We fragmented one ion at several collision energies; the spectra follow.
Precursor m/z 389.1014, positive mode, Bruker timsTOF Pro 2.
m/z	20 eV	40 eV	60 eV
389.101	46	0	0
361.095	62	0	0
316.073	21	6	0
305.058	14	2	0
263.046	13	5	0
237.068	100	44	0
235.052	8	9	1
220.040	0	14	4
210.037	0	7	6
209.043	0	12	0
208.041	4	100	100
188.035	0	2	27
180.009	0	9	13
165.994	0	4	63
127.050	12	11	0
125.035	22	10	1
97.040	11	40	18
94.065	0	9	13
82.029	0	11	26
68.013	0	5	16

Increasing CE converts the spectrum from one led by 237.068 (C9H12F3N2S+) to one led by 208.041 (C8H9F3NS+).
What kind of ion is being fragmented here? [M+H]+. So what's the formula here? C14H15F3N6O2S. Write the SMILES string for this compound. NC(=O)Cn1cc(C(=O)N2CCCC(c3nc(C(F)(F)F)cs3)C2)nn1.
